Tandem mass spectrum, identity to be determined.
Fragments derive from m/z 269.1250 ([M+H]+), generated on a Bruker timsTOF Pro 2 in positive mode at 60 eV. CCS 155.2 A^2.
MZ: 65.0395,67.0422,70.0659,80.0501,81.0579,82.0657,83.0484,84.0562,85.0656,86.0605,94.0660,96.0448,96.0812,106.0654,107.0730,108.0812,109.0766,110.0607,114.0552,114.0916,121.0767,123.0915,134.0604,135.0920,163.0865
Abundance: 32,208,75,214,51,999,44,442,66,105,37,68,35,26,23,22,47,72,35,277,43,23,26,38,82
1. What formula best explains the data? C11H16N4O4
2. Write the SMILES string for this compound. COCC1(C(=O)O)CCCN1C(=O)c1cnnn1C
